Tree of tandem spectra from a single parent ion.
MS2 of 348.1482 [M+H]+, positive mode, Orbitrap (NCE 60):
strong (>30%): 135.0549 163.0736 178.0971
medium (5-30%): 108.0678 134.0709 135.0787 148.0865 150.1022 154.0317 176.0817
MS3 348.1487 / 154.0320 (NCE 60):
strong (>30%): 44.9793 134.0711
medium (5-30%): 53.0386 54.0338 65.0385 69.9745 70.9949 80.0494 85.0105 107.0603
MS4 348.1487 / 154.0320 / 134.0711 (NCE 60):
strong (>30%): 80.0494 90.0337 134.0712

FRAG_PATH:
C16H22N5O2S+, minus C9H14N4O gives C7H8NOS+
- Candidate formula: C16H21N5O2S
- Identify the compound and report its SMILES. Cc1ccc(NC(=O)NCc2nc3c(s2)COCC3)c(N(C)C)n1
